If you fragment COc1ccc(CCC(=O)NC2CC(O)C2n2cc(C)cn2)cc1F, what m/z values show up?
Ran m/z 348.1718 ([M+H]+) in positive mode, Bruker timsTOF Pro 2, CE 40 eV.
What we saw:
INTENSE (30-100%):
83.061 139.056
MODERATE (5-30%):
68.050 69.034 86.061 125.071 168.114
FAINT (0-5%):
95.061 123.092 133.077 151.087 153.072
